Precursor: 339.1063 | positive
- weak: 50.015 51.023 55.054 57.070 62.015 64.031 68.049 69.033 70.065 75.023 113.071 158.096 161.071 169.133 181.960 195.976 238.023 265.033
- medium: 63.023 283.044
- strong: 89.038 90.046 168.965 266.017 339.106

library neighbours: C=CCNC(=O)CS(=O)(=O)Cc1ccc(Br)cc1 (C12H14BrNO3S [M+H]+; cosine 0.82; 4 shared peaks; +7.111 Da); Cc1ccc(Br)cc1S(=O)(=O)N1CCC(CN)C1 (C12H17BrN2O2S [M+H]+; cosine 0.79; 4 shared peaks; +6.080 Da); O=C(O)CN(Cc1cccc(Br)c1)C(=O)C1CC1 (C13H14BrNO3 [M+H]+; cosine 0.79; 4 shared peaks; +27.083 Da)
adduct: [M+H]+
formula: C16H23BrN2O
neutral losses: C4H8 (butene) to 283.044
smiles: CC(C)(C)NC(=O)C1CCN(Cc2ccccc2Br)C1
instrument: Orbitrap ID-X, MSn scans merged into one pseudo-MS2
collision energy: stepped or merged NCE 20/40/45/60
